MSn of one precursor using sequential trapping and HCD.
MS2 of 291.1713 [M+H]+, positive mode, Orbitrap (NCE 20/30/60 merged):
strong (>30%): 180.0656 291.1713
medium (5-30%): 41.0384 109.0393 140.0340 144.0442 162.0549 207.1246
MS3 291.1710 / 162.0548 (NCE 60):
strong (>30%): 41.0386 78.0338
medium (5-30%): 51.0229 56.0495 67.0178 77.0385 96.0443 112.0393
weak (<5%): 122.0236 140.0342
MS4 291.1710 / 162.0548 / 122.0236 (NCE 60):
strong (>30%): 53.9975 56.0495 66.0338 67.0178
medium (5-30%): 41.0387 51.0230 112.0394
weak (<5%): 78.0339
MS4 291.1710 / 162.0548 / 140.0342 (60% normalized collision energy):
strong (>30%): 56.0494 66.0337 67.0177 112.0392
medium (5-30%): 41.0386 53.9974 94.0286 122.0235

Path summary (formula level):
C16H23N2O3+, minus C7H15NO gives C9H8NO2+, minus C3H4 gives C6H4NO2+
Formula: C16H22N2O3
Smiles: C1CC1n1cccc(C(=O)N2CC(C)OC(C)C2C)c1=O
